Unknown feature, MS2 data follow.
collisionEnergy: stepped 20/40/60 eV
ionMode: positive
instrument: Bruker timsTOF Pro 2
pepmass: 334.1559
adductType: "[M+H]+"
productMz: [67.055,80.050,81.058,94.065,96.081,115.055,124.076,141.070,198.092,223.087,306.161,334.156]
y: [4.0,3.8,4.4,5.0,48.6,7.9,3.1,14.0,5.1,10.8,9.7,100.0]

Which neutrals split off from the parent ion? CO (carbon monoxide) to 306.161. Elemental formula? C20H19N3O2. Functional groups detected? tertiary amine; benzene ring; piperidine; pyrrolidine. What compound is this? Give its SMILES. c1ccc(Oc2cccc(-c3noc(C45CCN(CC4)C5)n3)c2)cc1.
